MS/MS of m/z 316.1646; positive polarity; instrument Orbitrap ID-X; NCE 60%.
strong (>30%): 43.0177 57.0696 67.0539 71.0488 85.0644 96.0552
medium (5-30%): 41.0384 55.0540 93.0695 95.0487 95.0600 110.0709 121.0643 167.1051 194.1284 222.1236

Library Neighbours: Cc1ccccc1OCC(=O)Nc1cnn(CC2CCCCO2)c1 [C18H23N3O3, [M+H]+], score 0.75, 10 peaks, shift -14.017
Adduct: [M+H]+
Neutral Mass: 315.1583
Candidate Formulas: C10H18FN9O2 (+1.8 ppm), C15H23F2N3S (-2.4 ppm), C17H21N3O3 (-3.1 ppm), C10H26FN5OS2 (+3.3 ppm), C15H20F3N3O (+4.7 ppm); 16 CHNOPSFCl formulas within 5 ppm
Formula: C17H21N3O3
Precursor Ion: C17H22N3O3+
Fragments: 96.0552 C4H6N3+, 85.0644 C5H9O+, 71.0488 C4H7O+, 67.0539 C5H7+, 43.0177 C2H3O+
Diagnostic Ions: 57.0696 = butyl cation
Smiles: c1cccc(OC(C)C(=O)Nc2cnn(CC3CCCO3)c2)c1
